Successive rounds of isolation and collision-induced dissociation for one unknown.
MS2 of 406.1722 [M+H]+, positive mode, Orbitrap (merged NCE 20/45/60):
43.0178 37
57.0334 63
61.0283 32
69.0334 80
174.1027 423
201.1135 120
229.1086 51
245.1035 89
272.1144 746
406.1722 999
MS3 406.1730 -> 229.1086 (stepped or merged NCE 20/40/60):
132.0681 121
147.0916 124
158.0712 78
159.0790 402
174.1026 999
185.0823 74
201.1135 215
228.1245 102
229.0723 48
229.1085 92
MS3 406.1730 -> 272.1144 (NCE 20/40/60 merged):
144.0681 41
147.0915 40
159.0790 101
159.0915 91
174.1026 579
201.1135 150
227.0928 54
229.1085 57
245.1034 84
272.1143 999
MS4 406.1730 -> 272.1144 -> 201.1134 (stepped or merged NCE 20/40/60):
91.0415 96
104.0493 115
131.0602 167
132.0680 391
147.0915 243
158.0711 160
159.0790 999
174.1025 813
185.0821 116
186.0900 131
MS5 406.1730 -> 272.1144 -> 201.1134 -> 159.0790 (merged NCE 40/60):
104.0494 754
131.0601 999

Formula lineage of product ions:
C18H24N5O6+ -(C6H11NO5)-> C12H13N4O+
C18H24N5O6+ -(C5H10O4)-> C13H14N5O2+
{"formula": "C18H23N5O6", "smiles": "Cc1cc2nc3c(=O)[nH]c(=O)nc-3n(CC(O)C(O)C(O)CO)c2cc1N(C)C", "name": "Roseoflavin", "reported_from": "Streptomyces coelicolor, Streptomyces albidoflavus"}
